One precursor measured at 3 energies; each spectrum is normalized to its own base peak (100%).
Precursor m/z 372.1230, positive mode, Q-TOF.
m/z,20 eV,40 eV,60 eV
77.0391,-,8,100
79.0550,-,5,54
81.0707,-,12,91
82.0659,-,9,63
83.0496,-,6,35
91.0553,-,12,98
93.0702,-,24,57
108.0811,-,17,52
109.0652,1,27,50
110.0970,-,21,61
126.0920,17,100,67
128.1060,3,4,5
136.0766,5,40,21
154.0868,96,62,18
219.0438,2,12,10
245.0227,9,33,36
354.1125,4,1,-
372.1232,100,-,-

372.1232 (C18H19ClN5O2+) is most intense at low collision energy but is overtaken by 77.0391 (C6H5+) at high collision energy.
Selected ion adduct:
[M+H]+
Elemental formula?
C18H18ClN5O2
Resolved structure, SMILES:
N#Cc1cc(Cl)ccc1-n1ccc(NC(=O)N2CCC3CCC(O)C32)n1
